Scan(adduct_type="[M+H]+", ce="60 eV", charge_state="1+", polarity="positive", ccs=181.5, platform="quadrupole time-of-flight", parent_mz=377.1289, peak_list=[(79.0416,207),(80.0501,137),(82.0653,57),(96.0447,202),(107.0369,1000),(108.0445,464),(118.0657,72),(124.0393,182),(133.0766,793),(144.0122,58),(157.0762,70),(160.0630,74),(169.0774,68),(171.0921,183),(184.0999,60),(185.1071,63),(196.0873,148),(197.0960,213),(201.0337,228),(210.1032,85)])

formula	C17H20N4O4S
smiles	CNS(=O)(=O)c1cc(C(=O)Nc2ccc3c(c2)CCN3C(C)=O)n(C)c1
name	N-(1-acetyl-2,3-dihydro-1H-indol-5-yl)-1-methyl-4-(methylsulfamoyl)-1H-pyrrole-2-carboxamide
